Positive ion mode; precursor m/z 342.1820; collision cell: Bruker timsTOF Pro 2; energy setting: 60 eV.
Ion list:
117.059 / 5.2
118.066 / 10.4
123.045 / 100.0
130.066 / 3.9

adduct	[M+H]+
formula	C19H23N3O3
smiles	CCN1C(=O)CC(CNC(=O)c2oc(C)cc2C)C1c1cccnc1
